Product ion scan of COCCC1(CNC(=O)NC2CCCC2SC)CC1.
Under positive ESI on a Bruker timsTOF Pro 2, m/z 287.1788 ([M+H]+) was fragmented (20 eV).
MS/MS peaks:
81.070 = 11, 95.086 = 11, 98.097 = 80, 113.097 = 24, 115.058 = 54, 130.123 = 71, 132.085 = 100, 158.064 = 25, 255.153 = 12, 287.180 = 70
CCS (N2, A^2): 167.5
